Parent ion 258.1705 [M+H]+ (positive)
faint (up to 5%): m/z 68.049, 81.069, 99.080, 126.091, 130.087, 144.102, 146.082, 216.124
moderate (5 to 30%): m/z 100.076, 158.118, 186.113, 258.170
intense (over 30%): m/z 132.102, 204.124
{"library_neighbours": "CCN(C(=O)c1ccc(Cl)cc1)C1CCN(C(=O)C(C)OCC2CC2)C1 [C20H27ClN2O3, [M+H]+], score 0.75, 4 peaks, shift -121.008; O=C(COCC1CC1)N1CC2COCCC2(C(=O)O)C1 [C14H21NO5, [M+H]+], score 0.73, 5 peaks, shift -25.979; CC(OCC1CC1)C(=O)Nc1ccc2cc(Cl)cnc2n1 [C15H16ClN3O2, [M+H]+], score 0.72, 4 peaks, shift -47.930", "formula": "C13H23NO4", "precursor_ion": "C13H24NO4+", "fragments": "204.124 C9H18NO4+; 186.113 C9H16NO3+; 158.118 C8H16NO2+; 132.102 C6H14NO2+; 100.076 C5H10NO+", "groups": "amide; methoxy; pyrrolidine", "smiles": "COC1CN(C(=O)C(C)OCC2CC2)CC1OC", "instrument": "Bruker timsTOF Pro 2", "collision_energy": "20 eV", "ccs": "158.5"}
